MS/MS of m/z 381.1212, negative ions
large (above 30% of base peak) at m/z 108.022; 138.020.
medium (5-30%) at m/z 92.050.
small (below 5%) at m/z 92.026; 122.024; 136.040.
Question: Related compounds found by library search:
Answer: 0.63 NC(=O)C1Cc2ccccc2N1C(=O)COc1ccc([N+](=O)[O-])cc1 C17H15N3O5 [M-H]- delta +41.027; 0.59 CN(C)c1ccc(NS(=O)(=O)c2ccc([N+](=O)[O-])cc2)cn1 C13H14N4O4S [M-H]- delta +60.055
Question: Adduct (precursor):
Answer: [M-H]-
Question: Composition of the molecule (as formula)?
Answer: C19H18N4O5
Question: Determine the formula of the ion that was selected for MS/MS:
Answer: C19H17N4O5-
Question: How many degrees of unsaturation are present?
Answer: 13
Question: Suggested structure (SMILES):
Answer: O(CC(=O)Nc1c(C)n(C)n(-c2ccccc2)c1=O)c1ccc([N+](=O)[O-])cc1
Question: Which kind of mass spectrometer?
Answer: Bruker timsTOF Pro 2
Question: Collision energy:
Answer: 60 eV
Question: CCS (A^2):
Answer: 196.6
